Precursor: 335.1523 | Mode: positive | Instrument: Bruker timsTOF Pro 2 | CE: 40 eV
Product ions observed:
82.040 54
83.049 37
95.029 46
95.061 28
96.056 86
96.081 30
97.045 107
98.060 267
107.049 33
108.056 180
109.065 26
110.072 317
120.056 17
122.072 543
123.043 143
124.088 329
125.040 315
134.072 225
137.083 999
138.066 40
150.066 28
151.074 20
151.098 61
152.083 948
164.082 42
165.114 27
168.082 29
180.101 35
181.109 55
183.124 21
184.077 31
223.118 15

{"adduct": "[M+H]+", "precursor_ion": "C16H20FN4O3+", "formula": "C16H19FN4O3", "groups": "amide; benzene ring; aryl fluoride", "smiles": "O1CCC(c2ncn[nH]2)C1CN(C)C(=O)COc1ccccc1F"}
